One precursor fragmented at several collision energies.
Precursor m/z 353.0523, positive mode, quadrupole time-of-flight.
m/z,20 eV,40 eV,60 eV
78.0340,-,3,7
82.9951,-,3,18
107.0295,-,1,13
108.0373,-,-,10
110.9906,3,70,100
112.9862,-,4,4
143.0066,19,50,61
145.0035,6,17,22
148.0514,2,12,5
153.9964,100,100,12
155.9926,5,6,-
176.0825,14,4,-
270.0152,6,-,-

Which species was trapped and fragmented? [M+H]+. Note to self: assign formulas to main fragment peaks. 153.9964 C6H4NO2S+, 143.0066 C7H5ClF+, 107.0295 C7H4F+, 82.9951 C4H3S+. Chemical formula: C16H14ClFN2O2S. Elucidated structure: NC(=O)c1ccc(C(=O)N(Cc2c(F)cccc2Cl)C2CC2)s1.
